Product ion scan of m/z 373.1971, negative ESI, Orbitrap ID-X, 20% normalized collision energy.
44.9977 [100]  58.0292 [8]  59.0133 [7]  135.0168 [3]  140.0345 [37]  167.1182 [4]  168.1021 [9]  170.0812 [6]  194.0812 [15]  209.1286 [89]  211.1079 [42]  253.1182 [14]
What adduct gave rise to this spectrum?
[M+HCOO]-
Candidate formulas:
C16H28N2O5 (-2.8 ppm), C20H28N2S (+4.8 ppm), C9H28N8O3S (-4.9 ppm); 14 CHNOPSFCl formulas within 5 ppm
Which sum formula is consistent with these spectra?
C16H28N2O5
What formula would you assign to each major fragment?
211.1079 C10H15N2O3-, 209.1286 C11H17N2O2-, 194.0812 C10H12NO3-, 140.0345 C6H6NO3-, 44.9977 CHO2-
Notable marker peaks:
59.0133 = acetate or sugar cross-ring ion
Proposed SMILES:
CCCC(NC(=O)OC(C)(C)C)C(OC(C)=O)C(=O)NC1CC1
